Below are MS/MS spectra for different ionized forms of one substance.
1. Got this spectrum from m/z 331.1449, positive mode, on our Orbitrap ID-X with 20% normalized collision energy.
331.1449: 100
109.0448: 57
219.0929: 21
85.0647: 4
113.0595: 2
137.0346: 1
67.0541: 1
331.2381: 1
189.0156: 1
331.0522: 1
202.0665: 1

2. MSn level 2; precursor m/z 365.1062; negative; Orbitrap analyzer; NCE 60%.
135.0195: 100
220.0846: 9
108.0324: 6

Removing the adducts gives 330.1376 from 331.1449 as [M+H]+; 330.1368 from 365.1062 as [M+Cl]-.
MolecularFormula: C18H19FN2O3. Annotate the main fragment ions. from the [M+Cl]- precursor, 220.0846 C11H12N2O3-, 135.0195 C6H3N2O2-, 108.0324 C5H4N2O-. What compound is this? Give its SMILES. O=C(Nc1ccc(=O)n(Cc2cccc(F)c2)c1)C1CCCOC1.
